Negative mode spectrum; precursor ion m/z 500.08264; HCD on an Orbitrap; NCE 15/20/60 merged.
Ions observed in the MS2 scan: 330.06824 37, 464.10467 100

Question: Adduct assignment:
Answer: [M+Cl]-
Question: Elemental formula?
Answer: C29H20ClNO3
Question: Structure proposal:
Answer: O=C(O)c1cccc(CN2C(=O)C(=C(c3ccccc3)c3ccc(Cl)cc3)c3ccccc32)c1
